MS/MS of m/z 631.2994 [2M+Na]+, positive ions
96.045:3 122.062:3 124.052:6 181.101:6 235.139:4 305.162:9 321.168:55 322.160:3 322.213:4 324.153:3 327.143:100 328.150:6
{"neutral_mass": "304.1535", "formula": "C15H20N4O3", "fragments": "327.143 C15H20N4NaO3+; 122.062 C7H8NO+", "smiles": "CCc1[nH]ccc1C(=O)NC1COCC1Oc1cnn(C)c1", "instrument": "Bruker timsTOF Pro 2", "collision_energy": "20/40/60 eV combined", "ccs": "237.7"}
